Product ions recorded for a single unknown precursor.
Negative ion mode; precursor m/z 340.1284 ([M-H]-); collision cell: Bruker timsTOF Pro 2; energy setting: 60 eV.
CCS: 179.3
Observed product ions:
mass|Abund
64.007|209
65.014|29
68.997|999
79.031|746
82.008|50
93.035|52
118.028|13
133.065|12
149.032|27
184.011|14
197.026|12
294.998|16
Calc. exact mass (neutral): 341.1351
Assign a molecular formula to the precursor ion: C16H17F3N3O2-
List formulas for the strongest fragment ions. 93.035 C6H5O-, 79.031 C4H3N2-, 68.997 CF3-
Give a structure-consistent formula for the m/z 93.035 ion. C6H5O-
Mass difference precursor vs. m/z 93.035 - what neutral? C10H12F3N3O
Identify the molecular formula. C16H18F3N3O2
What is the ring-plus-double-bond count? 8
Present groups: amide; benzene ring; pyrazole; trifluoromethyl
Identify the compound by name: N-[1-(2-ethoxyphenyl)ethyl]-1-methyl-3-(trifluoromethyl)-1H-pyrazole-5-carboxamide
What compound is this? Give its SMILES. CCOc1ccccc1C(C)NC(=O)c1cc(C(F)(F)F)nn1C
